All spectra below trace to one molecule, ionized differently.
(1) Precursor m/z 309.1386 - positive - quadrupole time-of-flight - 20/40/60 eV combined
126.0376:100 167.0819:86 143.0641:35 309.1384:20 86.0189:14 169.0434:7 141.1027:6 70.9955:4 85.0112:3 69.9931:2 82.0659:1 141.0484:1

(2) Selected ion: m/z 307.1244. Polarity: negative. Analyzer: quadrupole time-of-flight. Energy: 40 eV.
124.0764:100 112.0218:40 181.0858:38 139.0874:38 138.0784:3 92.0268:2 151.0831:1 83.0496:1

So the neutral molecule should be 308.1313 from 309.1386 as [M+H]+, 308.1317 from 307.1244 as [M-H]-.
{"formula": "C14H20N4O2S", "fragments": "from the [M-H]- precursor, 181.0858 C8H11N3O2-, 139.0874 C7H11N2O-, 138.0784 C7H10N2O-, 124.0764 C7H10NO-, 112.0218 C5H6NS-", "smiles": "Cc1nc(CNC(=O)Nc2cc(C(C)(C)C)on2)sc1C"}
